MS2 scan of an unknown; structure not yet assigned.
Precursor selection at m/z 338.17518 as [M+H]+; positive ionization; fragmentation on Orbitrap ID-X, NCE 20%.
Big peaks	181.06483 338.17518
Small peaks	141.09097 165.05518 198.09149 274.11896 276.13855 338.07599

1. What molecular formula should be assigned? C21H23NO3
2. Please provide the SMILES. O=C(NC1CCC2OCCOC2C1)c1ccc(-c2ccccc2)cc1
